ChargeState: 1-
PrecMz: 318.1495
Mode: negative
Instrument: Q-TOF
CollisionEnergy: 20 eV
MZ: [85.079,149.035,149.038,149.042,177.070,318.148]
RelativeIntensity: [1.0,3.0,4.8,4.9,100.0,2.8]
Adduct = [M-H]-
Formula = C13H25N3O4S
Smiles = C1CC(NC(=O)N2CCN(S(=O)(=O)CC)CC2)CCCO1
